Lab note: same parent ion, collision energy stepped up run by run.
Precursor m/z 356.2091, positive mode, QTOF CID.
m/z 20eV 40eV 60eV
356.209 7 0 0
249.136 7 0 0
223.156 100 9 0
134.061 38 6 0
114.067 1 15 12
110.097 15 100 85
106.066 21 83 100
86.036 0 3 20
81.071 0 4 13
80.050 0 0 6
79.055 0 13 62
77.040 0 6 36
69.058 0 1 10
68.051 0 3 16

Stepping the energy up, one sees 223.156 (C11H19N4O+) lose its lead to 106.066 (C7H8N+).
Adduct: [M+H]+
Key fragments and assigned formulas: 223.156 C11H19N4O+, 134.061 C8H8NO+, 114.067 C4H8N3O+, 110.097 C7H12N+, 106.066 C7H8N+, 86.036 C2H4N3O+, 81.071 C6H9+, 79.055 C6H7+
What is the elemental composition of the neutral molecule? C19H25N5O2
Propose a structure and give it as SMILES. CCn1c(C2C(C3CC3)CCN2C(=O)c2[nH]ccc2C2CC2)n[nH]c1=O
